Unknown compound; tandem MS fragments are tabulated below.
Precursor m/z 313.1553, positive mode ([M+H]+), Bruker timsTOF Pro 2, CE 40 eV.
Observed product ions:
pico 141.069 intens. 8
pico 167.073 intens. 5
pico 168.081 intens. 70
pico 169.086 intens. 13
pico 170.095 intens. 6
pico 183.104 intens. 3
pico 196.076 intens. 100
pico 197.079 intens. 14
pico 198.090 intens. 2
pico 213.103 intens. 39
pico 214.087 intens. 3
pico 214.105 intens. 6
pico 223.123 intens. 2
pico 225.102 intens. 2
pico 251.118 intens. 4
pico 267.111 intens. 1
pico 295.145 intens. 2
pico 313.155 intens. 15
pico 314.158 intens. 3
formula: C18H20N2O3
smiles: Cc1nc(-c2ccccc2)ccc1C(=O)NC1(CO)CCOC1
name: N-[3-(hydroxymethyl)oxolan-3-yl]-2-methyl-6-phenylpyridine-3-carboxamide
